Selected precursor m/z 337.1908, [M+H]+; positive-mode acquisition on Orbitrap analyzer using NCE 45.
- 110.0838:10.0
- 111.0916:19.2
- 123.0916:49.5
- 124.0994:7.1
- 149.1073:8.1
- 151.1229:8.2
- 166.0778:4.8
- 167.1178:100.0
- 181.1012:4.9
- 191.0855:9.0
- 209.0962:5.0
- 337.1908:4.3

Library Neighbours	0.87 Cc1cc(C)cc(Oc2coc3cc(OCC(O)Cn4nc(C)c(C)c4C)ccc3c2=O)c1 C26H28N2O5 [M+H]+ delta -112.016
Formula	C21H24N2O2
Fragments	191.0855 C15H11+; 167.1178 C9H15N2O+; 123.0916 C7H11N2+; 111.0916 C6H11N2+; 110.0838 C6H10N2+
Smiles	Cc1nn(CC(O)COc2ccc(-c3ccccc3)cc2)c(C)c1C
